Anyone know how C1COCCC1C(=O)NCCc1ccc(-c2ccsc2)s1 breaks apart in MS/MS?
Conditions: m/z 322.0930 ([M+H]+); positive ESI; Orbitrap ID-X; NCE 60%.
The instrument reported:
# Peak m/z	int (%)
43.018	19
55.054	9
57.070	35
67.054	47
85.065	31
147.026	14
160.034	56
193.014	100
